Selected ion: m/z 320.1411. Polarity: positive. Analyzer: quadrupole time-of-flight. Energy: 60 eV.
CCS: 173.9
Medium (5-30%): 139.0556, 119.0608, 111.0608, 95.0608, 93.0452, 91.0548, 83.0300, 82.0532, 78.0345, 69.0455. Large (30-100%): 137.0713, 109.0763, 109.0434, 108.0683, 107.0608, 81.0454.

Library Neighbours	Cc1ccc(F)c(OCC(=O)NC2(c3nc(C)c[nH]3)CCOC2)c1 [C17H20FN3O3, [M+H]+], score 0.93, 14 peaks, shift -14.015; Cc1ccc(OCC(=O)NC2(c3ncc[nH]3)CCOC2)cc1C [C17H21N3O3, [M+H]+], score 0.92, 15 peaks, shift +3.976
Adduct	[M+H]+
Candidate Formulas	C16H18FN3O3 (+1.9 ppm), C11H22ClN7S (-2.4 ppm), C9H23F2N5OS2 (+8.2 ppm); 43 CHNOPSFCl formulas within 10 ppm
Formula	C16H18FN3O3
Diagnostic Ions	109.0434 = fluorobenzyl
Groups	amide, benzene ring, imidazole, aryl fluoride
Smiles	Cc1ccc(F)c(OCC(=O)NC2(c3ncc[nH]3)CCOC2)c1
